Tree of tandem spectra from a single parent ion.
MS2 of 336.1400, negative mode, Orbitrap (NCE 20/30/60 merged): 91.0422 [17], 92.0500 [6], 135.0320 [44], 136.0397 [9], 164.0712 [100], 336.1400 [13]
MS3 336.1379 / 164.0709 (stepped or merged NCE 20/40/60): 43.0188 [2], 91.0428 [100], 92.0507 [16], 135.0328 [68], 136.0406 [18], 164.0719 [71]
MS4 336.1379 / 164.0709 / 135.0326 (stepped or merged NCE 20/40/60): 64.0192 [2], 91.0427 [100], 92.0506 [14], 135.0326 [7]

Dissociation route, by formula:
C16H22N3O3S-, minus C7H12N2OS gives C9H10NO2-, minus C2H5 gives C7H5NO2-
Adduct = [M-H]-
Formula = C16H23N3O3S
Name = ethyl 4-({[2-(morpholin-4-yl)ethyl]carbamothioyl}amino)benzoate
Smiles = CCOC(=O)c1ccc(NC(=S)NCCN2CCOCC2)cc1
